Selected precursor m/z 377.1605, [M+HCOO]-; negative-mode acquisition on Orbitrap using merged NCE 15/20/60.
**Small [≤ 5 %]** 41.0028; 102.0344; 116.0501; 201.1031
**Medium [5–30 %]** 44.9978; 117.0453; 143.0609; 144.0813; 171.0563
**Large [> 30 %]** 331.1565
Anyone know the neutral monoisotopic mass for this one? 332.1637
Precursor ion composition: C21H21N4O3-
Assign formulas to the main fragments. 331.1565 C20H19N4O-, 171.0563 C10H7N2O-, 144.0813 C10H10N-, 143.0609 C9H7N2-, 117.0453 C7H5N2-, 116.0501 C8H6N-, 41.0028 C2HO-
Fragment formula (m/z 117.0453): C7H5N2-
What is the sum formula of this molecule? C20H20N4O
Contained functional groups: amide; nitrile; benzene ring; pyrazole
Connectivity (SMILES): c1(C(C)N(C)C(=O)CCc2[nH]nc3ccccc23)cccc(C#N)c1
